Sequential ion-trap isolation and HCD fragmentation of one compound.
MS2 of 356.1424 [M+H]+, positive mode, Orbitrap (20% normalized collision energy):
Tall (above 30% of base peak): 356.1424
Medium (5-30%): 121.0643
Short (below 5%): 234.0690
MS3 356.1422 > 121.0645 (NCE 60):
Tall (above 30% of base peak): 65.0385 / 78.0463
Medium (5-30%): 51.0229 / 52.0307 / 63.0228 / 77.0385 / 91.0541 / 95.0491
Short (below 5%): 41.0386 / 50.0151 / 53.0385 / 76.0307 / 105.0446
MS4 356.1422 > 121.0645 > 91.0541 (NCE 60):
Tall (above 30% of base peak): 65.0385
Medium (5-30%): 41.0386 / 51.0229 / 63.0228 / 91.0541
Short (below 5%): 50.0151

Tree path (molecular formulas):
C19H22N3O2S+ -(C11H13N3OS)-> C8H9O+ -(CH2O)-> C7H7+
Elemental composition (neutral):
C19H21N3O2S
Q: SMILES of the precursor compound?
COc1cccc(CN2CCC(c3nnc(-c4ccsc4)o3)CC2)c1
